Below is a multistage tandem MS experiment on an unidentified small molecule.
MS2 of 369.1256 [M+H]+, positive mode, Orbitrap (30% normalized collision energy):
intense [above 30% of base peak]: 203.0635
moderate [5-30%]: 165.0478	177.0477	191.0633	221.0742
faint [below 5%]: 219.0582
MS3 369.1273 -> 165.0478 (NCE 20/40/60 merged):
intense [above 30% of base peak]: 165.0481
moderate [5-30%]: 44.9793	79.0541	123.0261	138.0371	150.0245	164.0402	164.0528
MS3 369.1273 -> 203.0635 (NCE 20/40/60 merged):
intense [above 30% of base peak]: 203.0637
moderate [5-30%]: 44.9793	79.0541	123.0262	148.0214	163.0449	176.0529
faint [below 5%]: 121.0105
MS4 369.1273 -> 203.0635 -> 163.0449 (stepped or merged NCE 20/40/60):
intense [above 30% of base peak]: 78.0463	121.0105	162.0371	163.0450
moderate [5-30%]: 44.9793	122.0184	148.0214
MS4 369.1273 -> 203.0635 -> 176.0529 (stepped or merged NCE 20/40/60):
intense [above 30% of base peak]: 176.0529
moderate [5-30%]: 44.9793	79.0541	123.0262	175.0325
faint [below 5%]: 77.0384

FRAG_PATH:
C20H21N2O3S+ -(C12H12O3)-> C8H9N2S+
C20H21N2O3S+ -(C9H10O3)-> C11H11N2S+ -(C2H2N)-> C9H9NS+
C20H21N2O3S+ -(C9H10O3)-> C11H11N2S+ -(CHN)-> C10H10NS+
Anyone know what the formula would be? C20H20N2O3S
SMILES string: c1ccccc1OC(C)C(=O)OC1CN(c2nc3c(C)cccc3s2)C1
